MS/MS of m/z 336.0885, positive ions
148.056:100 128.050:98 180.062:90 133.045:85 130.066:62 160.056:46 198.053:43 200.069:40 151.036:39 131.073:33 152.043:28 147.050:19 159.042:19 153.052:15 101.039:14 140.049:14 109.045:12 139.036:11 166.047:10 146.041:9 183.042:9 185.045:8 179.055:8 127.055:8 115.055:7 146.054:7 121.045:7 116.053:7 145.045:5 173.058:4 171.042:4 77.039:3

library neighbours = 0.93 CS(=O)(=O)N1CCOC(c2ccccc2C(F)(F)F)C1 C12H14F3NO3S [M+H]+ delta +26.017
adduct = [M+H]+
neutral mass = 335.0803
formula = C14H16F3NO3S
precursor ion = C14H17F3NO3S+
rdbe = 6
groups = sulfonamide, benzene ring, morpholine, trifluoromethyl
smiles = O=S(=O)(C1CC1)N1CCOC(c2ccccc2C(F)(F)F)C1
instrument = Bruker timsTOF Pro 2
collision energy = 60 eV
ccs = 167.2
